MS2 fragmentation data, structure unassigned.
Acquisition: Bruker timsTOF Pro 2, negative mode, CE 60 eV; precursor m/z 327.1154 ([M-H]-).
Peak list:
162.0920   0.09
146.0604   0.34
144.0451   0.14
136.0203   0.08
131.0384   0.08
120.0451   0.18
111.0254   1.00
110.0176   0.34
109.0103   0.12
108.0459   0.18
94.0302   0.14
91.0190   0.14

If [M-H]- is correct, the neutral compound is 327.1154 + 1.0073 = 328.1227 Da.
A 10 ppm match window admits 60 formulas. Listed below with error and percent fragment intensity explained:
C18H17FN2O3 +1.1 ppm, 100%
C15H18F2N2O4 -2.4 ppm, 100%
C14H16N8S +2.5 ppm, 100%
C21H16N2O2 +4.6 ppm, 100%
C18H20N2O2S -5.7 ppm, 100%
Fragment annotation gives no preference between C18H17FN2O3 and C14H16N8S; C18H17FN2O3 is the formula (+1.1 ppm, RDBE 11).
Candidate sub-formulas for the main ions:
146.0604 C9H8NO-, loss of C9H8FNO2
144.0451 C9H6NO-, loss of C9H10FNO2
120.0451 C7H6NO-, loss of C11H10FNO2
111.0254 C6H4FO-, loss of C12H12N2O2
110.0176 C6H3FO-, loss of C12H13N2O2
109.0103 C6H2FO-, loss of C12H14N2O2
108.0459 C6H6NO-, loss of C12H10FNO2
94.0302 C5H4NO-, loss of C13H12FNO2
91.0190 C6H3O-, loss of C12H13FN2O2
Substructures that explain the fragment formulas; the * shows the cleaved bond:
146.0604 *C1CC(*)c2cccc(=O)n2C1
144.0451 *C1CC(*)c2cccc(=O)n2C1
111.0254 *c1ccc(F)cc1O
110.0176 *c1ccc(F)cc1O
Matched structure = (1R,9S)-11-(4-fluoro-2-hydroxybenzoyl)-7,11-diazatricyclo[7.3.1.0,2,7]trideca-2,4-dien-6-one, C18H17FN2O3, O=C(c1ccc(F)cc1O)N1CC2CC(C1)c1cccc(=O)n1C2
